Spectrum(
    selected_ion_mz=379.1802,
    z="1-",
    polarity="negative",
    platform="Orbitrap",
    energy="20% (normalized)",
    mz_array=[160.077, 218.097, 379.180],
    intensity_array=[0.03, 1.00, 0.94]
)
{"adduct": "[M-H]-", "formula": "C26H24N2O", "smiles": "CCC(NC(=O)c1c(C)c(-c2ccccc2)nc2ccccc12)c1ccccc1"}
